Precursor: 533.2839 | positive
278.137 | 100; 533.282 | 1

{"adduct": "[2M+Na]+", "neutral_mass": "255.1471", "formula": "C13H21NO4", "fragments": "278.137 C13H21NNaO4+", "instrument": "Bruker timsTOF Pro 2", "collision_energy": "20 eV", "ccs": "216.2"}
